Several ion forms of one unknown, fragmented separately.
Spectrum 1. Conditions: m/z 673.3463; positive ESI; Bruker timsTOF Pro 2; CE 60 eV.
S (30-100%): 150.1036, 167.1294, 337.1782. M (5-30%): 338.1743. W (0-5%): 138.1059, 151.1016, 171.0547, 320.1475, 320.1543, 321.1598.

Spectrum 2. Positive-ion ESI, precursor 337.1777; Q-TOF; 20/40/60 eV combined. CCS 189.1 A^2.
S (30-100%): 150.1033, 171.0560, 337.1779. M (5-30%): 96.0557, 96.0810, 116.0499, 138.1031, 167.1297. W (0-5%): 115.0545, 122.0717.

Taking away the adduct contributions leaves 336.1695 from 673.3463 as [2M+H]+; 336.1704 from 337.1777 as [M+H]+.
State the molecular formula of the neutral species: C18H20N6O. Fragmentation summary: from the [2M+H]+ precursor, 337.1782 C18H21N6O+; 320.1475 C18H18N5O+; 167.1294 C8H15N4+; 150.1036 C8H12N3+. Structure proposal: O=C(NCc1nnc2n1CCCCC2)c1cc(-c2ccccc2)[nH]n1. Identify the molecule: 5-phenyl-N-({5H,6H,7H,8H,9H-[1,2,4]triazolo[4,3-a]azepin-3-yl}methyl)-1H-pyrazole-3-carboxamide.
